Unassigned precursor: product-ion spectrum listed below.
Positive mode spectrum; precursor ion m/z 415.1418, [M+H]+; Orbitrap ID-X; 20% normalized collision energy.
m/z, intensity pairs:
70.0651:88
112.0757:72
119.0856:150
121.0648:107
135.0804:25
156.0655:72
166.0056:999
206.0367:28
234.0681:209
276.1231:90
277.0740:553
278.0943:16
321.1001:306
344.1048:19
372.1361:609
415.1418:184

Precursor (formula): C22H24ClN2O4+
Fragment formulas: 372.1361 C21H23ClNO3+; 321.1001 C16H18ClN2O3+; 277.0740 C14H14ClN2O2+; 234.0681 C13H13ClNO+; 166.0056 C8H5ClNO+
Candidate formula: C22H23ClN2O4
Identify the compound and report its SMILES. CCN1C(=O)NC(c2ccc(Cl)cc2)C(C(=O)OCCOc2ccccc2)=C1C
